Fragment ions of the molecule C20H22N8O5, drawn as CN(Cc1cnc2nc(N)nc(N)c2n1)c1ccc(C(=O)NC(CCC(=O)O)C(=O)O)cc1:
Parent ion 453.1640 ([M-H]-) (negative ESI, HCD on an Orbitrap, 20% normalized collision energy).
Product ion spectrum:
- 324.1201|37
- 409.1729|9 C19H21N8O3-
- 435.1521|7 C20H19N8O4-
- 453.1626|100 C20H21N8O5-
